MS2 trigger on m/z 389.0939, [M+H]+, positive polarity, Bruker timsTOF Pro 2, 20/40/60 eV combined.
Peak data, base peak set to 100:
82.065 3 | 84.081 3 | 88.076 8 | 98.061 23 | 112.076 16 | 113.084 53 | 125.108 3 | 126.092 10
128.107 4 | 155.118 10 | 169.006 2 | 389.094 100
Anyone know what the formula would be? C16H21ClN2O5S. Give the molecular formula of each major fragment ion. 155.118 C8H15N2O+; 126.092 C7H12NO+; 113.084 C6H11NO+; 112.076 C6H10NO+; 98.061 C5H8NO+. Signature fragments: 84.081 = tetrahydropyridinium (piperidine type). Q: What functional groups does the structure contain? carboxylic acid, tertiary amine, sulfonamide, benzene ring, piperidine, morpholine, aryl chloride. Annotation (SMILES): Cc1c(C(=O)O)cc(Cl)cc1S(=O)(=O)N1CCC2OCCN(C)C2C1. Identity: 5-chloro-2-methyl-3-({4-methyl-octahydro-2H-pyrido[4,3-b][1,4]oxazin-6-yl}sulfonyl)benzoic acid.
